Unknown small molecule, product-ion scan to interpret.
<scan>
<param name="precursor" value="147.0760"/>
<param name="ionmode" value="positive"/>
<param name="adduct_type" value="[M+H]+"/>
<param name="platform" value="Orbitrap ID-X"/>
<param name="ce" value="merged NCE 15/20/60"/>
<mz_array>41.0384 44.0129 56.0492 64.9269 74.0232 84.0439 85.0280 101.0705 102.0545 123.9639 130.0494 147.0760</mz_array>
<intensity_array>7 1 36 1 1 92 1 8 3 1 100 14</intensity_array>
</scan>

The [M+H]+ assignment implies a neutral mass of 147.0760 - 1.0073 = 146.0687 Da.
Unambiguously C5H10N2O3: the only formula within 5 ppm (-2.9 ppm, RDBE 2).
Explaining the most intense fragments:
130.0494 C5H8NO3+, loss of ammonia (H3N)
102.0545 C4H8NO2+, loss of formamide (or NH3 + CO) (CH3NO)
101.0705 C4H9N2O+, loss of formic acid (or H2O + CO) (CH2O2)
84.0439 C4H6NO+, loss of CH5NO2
56.0492 C3H6N+, loss of C2H5NO3
41.0384 C3H5+, loss of C2H6N2O3
Identified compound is glutamine; C5H10N2O3; C(N)(CCC(N)=O)C(=O)O
What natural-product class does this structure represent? Amino acids and Peptides; Small peptides; Aminoacids
Where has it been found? Caenorhabditis elegans, Homo sapiens and others
